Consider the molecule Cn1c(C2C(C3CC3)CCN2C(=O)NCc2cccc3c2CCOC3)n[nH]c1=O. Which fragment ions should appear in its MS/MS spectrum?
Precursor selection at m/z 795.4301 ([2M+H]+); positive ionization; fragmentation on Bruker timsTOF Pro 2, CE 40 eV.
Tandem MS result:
209.1398|100 398.2189|94 147.0808|22 355.2133|16 381.1927|11 235.1194|9 110.0968|6 252.1463|3 117.0698|3
